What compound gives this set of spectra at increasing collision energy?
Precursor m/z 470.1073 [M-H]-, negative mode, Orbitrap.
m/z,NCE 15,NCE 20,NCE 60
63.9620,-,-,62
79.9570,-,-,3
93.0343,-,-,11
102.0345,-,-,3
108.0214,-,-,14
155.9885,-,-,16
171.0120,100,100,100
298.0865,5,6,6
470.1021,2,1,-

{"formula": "C27H21NO5S", "smiles": "COc1ccc(S(=O)(=O)Nc2cc(-c3c(O)ccc4ccccc34)c(O)c3ccccc23)cc1"}
